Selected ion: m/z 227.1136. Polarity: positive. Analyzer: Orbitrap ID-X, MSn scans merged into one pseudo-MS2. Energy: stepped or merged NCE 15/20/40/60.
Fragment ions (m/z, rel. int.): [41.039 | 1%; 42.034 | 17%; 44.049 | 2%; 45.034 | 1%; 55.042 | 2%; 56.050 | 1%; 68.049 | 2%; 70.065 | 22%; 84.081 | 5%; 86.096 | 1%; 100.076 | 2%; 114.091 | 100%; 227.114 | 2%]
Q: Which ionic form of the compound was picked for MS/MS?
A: [M+H]+
Q: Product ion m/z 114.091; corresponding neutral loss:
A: C3H3N3O2
Q: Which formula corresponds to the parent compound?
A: C9H14N4O3
Q: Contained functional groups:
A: tertiary amine, nitro, morpholine, imidazole
Q: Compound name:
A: Nimorazole
Q: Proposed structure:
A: O=[N+]([O-])c1cncn1CCN1CCOCC1
